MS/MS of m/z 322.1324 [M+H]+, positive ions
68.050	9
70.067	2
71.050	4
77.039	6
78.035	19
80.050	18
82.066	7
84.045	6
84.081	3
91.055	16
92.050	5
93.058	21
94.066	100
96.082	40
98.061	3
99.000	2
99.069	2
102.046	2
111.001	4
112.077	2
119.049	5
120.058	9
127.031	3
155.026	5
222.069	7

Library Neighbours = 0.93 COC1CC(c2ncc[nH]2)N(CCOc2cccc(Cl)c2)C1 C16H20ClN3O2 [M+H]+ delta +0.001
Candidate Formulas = C16H20ClN3O2 (+2.2 ppm), C14H19N5O2S (-2.6 ppm), C9H17ClFN9O (+7.0 ppm); 46 CHNOPSFCl formulas within 10 ppm
Formula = C16H20ClN3O2
Fragments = 96.082 C6H10N+, 94.066 C6H8N+, 93.058 C6H7N+
Rdbe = 8
Smiles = c1(OCCN2CC(OC)CC2c2ncc[nH]2)ccccc1Cl
Instrument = Bruker timsTOF Pro 2
Collision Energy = 60 eV
Ccs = 171.3
